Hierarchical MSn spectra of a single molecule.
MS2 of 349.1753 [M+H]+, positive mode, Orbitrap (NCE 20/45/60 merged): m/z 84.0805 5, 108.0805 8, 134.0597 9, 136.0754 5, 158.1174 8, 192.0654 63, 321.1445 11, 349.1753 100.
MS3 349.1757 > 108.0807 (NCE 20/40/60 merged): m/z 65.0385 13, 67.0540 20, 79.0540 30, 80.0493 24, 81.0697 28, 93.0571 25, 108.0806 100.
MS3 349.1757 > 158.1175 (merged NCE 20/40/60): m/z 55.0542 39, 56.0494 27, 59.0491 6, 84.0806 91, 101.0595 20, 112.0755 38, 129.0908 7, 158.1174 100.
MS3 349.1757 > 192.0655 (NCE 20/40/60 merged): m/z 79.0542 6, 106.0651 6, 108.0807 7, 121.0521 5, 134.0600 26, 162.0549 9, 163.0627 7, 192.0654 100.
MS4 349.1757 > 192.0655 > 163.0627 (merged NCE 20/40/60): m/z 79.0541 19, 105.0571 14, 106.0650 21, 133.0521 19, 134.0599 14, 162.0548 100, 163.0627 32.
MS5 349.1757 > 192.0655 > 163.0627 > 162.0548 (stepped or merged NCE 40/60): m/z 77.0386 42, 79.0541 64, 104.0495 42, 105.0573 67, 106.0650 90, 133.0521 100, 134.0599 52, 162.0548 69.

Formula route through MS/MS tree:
C18H25N2O5+ -(C11H15NO5)-> C7H10N+
C18H25N2O5+ -(C10H9NO3)-> C8H16NO2+
C18H25N2O5+ -(C8H15NO2)-> C10H10NO3+ -(CHO)-> C9H9NO2+ -(H)-> C9H8NO2+
- What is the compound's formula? C18H24N2O5
- Annotation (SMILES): c1c(OC)c(C(=O)N2CCCC(C(=O)OCC)C2)c2n(c1=O)CCC2
